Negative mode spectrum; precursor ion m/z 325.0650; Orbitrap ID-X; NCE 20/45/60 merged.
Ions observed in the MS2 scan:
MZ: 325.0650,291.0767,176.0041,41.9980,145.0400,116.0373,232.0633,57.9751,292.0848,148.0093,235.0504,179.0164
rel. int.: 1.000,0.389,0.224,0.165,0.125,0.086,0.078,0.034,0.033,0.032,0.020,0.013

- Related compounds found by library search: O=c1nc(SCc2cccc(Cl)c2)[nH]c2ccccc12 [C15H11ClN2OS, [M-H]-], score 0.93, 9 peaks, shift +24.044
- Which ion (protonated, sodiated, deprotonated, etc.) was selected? [M-H]-
- Molecular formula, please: C17H14N2O3S
- Assign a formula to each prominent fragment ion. 176.0041 C8H4N2OS-; 145.0400 C8H5N2O-; 41.9980 CNO-
- Structural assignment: COC(=O)c1ccc(CSc2nc(=O)c3ccccc3[nH]2)cc1
